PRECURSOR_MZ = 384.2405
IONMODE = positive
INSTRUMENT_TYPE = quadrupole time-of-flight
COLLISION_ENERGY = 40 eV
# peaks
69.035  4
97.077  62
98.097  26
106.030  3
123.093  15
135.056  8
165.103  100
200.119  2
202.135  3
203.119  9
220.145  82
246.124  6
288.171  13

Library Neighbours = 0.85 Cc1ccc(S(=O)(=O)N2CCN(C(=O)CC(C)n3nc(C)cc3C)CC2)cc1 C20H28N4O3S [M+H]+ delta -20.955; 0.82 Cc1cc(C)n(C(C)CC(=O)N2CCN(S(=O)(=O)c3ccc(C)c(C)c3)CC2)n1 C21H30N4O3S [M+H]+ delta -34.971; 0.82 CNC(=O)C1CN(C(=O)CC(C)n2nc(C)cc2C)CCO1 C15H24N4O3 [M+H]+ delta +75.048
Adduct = [M+H]+
Candidate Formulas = C15H35Cl2N7 (+0.3 ppm), C21H29N5O2 (+2.9 ppm), C13H34ClN9S (-3.7 ppm), C21H34FNO2S (+9.9 ppm); 35 CHNOPSFCl formulas within 10 ppm
Formula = C21H29N5O2
Smiles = Cc1cc(C)n(C(C)CC(=O)N2CCC(CNC(=O)c3ccccn3)CC2)n1
